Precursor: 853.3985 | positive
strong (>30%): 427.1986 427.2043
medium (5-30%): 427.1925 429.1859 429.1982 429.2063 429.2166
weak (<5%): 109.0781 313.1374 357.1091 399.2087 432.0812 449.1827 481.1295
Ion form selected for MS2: [2M+H]+. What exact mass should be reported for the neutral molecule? 426.1937. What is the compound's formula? C19H30N4O5S. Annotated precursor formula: C38H61N8O10S2+. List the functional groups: amide, lactam, methoxy, tertiary amine, sulfonamide, benzene ring, piperazine. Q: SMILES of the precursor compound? COc1ccc(S(=O)(=O)NC(C(=O)NCCN2CCN(C)C(=O)C2)C(C)C)cc1. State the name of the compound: (2S)-2-(4-methoxybenzenesulfonamido)-3-methyl-N-[2-(4-methyl-3-oxopiperazin-1-yl)ethyl]butanamide. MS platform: Bruker timsTOF Pro 2. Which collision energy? 40 eV.
